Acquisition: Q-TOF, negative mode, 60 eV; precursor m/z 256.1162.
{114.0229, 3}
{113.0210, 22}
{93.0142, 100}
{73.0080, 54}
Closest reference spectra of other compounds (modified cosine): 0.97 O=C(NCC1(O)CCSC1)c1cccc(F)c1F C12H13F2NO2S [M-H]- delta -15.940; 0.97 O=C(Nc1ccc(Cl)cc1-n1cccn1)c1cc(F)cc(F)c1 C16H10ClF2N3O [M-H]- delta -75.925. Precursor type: [M-H]-. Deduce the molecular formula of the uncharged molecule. C13H17F2NO2. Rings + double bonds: 5. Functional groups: amide; alcohol; benzene ring; aryl fluoride. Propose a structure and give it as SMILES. CC(C)C(C)(O)CNC(=O)c1ccc(F)c(F)c1.
